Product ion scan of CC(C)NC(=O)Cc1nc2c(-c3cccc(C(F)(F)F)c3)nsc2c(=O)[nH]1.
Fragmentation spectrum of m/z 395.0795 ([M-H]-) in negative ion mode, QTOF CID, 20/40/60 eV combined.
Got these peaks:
mass:
95.9906, 267.0205, 310.0274, 395.0804
int:
6, 7, 100, 40
CCS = 201.3
